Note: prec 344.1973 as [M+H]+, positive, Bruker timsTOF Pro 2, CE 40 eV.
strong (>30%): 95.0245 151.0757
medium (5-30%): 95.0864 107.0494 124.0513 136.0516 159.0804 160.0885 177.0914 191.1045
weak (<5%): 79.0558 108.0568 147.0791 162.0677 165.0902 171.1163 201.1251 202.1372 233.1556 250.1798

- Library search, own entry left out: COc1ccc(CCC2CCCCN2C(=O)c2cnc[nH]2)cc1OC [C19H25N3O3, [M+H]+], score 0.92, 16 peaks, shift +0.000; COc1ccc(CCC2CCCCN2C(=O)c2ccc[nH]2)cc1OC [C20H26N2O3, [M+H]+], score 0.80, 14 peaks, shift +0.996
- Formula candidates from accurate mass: C19H25N3O3 (+1.3 ppm), C14H28F3N3OS (-1.4 ppm), C10H30N7O2PS (-5.6 ppm); 38 CHNOPSFCl formulas within 10 ppm
- From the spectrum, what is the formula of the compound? C19H25N3O3
- Assign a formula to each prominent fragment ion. 177.0914 C11H13O2+; 160.0885 C9H10N3+; 151.0757 C9H11O2+; 136.0516 C6H6N3O+; 124.0513 C5H6N3O+; 107.0494 C7H7O+; 95.0864 C7H11+; 95.0245 C4H3N2O+
- Marker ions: 107.0494 = hydroxybenzyl
- Report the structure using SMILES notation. COc1ccc(CCC2CCCCN2C(=O)c2cc[nH]n2)cc1OC
- Common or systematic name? 2-[2-(3,4-dimethoxyphenyl)ethyl]-1-(1H-pyrazole-3-carbonyl)piperidine
